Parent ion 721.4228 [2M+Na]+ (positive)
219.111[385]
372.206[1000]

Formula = C19H28FN3O2
Smiles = CC(c1ccccc1F)N(C)C(=O)NCCC(=O)N1CCCCCC1
Instrument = Bruker timsTOF Pro 2
Collision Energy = 60 eV
Ccs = 263.4
